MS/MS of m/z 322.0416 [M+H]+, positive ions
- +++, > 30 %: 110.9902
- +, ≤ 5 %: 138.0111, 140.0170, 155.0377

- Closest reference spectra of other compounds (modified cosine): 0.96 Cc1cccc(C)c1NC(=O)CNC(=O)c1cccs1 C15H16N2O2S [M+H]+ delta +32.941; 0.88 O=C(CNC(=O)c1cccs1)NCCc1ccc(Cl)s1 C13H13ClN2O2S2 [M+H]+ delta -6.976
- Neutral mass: 321.0339
- Possible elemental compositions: C8H11ClF3N3O5 (+1.2 ppm), C14H12ClN3O2S (+1.4 ppm), C19H9ClFNO (-4.2 ppm); 41 CHNOPSFCl formulas within 5 ppm
- Predicted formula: C14H12ClN3O2S
- Formula, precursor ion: C14H13ClN3O2S+
- Structure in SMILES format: O=C(CNC(=O)c1cccs1)NN=Cc1cccc(Cl)c1
- Which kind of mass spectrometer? Orbitrap ID-X
- Which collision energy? NCE 60%
